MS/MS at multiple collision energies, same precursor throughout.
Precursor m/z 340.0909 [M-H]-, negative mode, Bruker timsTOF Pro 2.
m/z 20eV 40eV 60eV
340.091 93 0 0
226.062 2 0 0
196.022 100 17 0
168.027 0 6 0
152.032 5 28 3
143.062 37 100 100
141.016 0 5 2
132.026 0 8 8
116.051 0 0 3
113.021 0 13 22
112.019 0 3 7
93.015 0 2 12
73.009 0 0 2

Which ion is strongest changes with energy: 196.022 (C9H4F2NO2-) at the low end, 143.062 (C9H7N2-) at the high end.
Write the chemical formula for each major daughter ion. 196.022 C9H4F2NO2-, 152.032 C8H4F2N-, 143.062 C9H7N2-, 113.021 C6H3F2-, 93.015 C6H2F-
Composition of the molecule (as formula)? C18H13F2N3O2
Connectivity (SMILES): O=C(CNC(=O)c1ccc(F)c(F)c1)Nc1ccc2ncccc2c1
